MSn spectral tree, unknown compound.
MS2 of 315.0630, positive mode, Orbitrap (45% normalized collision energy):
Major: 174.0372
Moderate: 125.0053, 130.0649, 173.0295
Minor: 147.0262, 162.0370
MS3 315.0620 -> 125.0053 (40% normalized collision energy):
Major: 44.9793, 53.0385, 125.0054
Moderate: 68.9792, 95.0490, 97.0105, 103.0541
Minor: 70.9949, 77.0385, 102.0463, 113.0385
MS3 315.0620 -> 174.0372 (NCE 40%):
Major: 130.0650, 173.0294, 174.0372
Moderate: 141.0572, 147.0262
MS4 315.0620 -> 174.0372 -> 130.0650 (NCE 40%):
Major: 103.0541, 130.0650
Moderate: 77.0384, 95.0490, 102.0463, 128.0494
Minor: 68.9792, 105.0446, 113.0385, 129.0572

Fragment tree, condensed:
C16H15N2OS2+ -(C10H10N2S)-> C6H5OS+
C16H15N2OS2+ -(C6H7NOS)-> C10H8NS+ -(CS)-> C9H8N+
- Precursor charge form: [M+H]+
- Give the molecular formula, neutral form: C16H14N2OS2
- Structure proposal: Cc1csc(C(=O)NCc2cccnc2-c2cccs2)c1
